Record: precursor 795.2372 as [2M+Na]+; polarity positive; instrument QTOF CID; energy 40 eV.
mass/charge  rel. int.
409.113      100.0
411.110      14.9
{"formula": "C19H22N4OS2", "rdbe": "11"}
